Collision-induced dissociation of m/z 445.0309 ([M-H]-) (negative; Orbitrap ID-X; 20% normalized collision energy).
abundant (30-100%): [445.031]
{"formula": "C22H15BrN4O2"}
